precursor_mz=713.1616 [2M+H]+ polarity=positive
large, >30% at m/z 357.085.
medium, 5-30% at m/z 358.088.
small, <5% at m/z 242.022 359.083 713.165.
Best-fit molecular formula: C15H17ClN2O6
How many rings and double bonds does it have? 8
Give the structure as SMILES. COc1cc(C(=O)N2CCCC2C(=O)O)cc(Cl)c1OCC(N)=O
Instrument: Bruker timsTOF Pro 2
Collision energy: 20 eV
Collision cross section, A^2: 245.6
